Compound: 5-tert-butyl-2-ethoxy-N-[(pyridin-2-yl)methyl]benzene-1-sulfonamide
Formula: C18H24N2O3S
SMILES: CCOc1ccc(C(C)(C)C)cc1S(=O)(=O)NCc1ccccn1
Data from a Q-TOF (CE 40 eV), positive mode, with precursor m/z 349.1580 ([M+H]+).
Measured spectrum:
91.0542 = 12
92.0497 = 69
105.0703 = 18
107.0607 = 42
119.0860 = 11
121.0652 = 45
133.0653 = 23
139.0216 = 24
148.0888 = 55
149.0967 = 93
151.0584 = 26
164.0295 = 11
171.0228 = 100
179.0533 = 14
182.0404 = 73
197.0641 = 75
Collision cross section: 188.7
